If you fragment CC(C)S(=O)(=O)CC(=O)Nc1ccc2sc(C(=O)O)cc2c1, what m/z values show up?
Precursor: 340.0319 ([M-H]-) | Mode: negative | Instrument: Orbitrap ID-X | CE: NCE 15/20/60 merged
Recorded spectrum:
(41.9981, 0.06) <CNO->,
(60.9748, 0.03) <CHOS->,
(63.9619, 0.29) <O2S->,
(78.9854, 0.41) <CH3O2S->,
(107.0167, 0.07) <C3H7O2S->,
(121.0323, 0.24) <C4H9O2S->,
(133.0111, 0.04) <C8H5S->,
(147.0118, 0.06) <C5H7O3S->,
(147.0142, 0.44) <C8H5NS->,
(148.0221, 0.07) <C8H6NS->,
(174.0012, 0.64) <C9H4NOS->,
(188.0171, 0.03) <C10H6NOS->,
(217.9910, 0.22) <C10H4NO3S->,
(296.0415, 1.00) <C13H14NO3S2->,
(340.0316, 0.26) <C14H14NO5S2->
